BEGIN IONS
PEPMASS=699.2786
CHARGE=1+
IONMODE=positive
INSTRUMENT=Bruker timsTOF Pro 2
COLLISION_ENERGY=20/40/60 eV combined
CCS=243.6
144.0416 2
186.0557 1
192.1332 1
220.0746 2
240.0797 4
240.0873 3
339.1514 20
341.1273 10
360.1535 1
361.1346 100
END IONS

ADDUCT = [2M+Na]+
FORMULA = C17H20F2N2O3
SMILES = COc1cc(CN(C)C(=O)c2[nH]c(C)cc2C)ccc1OC(F)F
